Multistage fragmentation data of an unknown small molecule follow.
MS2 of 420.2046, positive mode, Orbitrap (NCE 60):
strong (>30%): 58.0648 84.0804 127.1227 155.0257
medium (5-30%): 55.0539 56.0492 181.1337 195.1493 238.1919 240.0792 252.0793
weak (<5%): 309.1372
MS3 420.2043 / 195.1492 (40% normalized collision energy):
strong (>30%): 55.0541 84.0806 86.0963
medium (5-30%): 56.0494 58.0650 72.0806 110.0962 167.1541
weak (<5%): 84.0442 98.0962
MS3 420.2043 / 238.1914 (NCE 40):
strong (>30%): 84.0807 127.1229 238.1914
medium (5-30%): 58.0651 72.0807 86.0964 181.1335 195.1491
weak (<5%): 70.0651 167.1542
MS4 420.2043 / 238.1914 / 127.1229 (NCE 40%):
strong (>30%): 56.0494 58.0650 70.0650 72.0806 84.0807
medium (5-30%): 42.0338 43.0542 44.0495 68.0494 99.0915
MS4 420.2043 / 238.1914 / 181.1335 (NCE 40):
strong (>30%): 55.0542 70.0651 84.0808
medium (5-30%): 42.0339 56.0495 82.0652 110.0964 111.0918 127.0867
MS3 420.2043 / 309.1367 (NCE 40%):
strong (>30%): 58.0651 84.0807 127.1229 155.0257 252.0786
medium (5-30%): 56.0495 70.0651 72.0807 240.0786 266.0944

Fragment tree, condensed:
C22H31ClN3O3+, minus C11H12ClNO2 gives C11H19N2O+
C22H31ClN3O3+, minus C9H7ClO2 gives C13H24N3O+, minus C6H9NO gives C7H15N2+
C22H31ClN3O3+, minus C9H7ClO2 gives C13H24N3O+, minus C3H7N gives C10H17N2O+
C22H31ClN3O3+, minus C6H9NO gives C16H22ClN2O2+
What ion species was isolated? [M+H]+
Which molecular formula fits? C22H30ClN3O3
Title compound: 3-{4-[2-(3-CHLORO-4-METHOXYPHENYL)ACETYL]-1,4-DIAZEPAN-1-YL}-1-(CYCLOPROPYLMETHYL)PYRROLIDIN-2-ONE
Identify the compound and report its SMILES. COc1ccc(CC(=O)N2CCCN(C3CCN(CC4CC4)C3=O)CC2)cc1Cl
